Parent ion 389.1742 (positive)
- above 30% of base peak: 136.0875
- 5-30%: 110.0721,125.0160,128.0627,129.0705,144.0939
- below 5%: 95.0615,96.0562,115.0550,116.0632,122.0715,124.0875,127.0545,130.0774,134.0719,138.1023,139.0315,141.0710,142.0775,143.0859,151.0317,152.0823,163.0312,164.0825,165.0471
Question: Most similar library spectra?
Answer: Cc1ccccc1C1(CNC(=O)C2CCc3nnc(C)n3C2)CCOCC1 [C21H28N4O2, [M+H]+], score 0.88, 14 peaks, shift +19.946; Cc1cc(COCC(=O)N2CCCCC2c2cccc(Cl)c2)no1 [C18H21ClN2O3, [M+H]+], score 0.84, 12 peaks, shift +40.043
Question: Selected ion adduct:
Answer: [M+H]+
Question: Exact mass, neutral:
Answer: 388.1666
Question: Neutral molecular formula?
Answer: C20H25ClN4O2
Question: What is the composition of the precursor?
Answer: C20H26ClN4O2+
Question: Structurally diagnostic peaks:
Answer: 125.0160 = chlorobenzyl
Question: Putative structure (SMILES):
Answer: Cc1nnc2n1CC(C(=O)NCC1(c3cccc(Cl)c3)CCOCC1)CC2
Question: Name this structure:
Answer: N-{[4-(3-chlorophenyl)oxan-4-yl]methyl}-3-methyl-5H,6H,7H,8H-[1,2,4]triazolo[4,3-a]pyridine-6-carboxamide
Question: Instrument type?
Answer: Bruker timsTOF Pro 2
Question: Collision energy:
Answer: 60 eV
Question: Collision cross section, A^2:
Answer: 188.9
